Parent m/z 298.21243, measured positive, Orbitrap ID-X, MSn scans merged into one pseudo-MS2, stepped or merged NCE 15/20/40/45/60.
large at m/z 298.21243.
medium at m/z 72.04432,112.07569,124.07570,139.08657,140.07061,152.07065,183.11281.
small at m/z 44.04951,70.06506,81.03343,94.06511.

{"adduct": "[M+H]+", "precursor_ion": "C15H28N3O3+", "formula": "C15H27N3O3", "smiles": "CN1CCC(C(=O)NCCN2CCOCC2(C)C)CC1=O"}
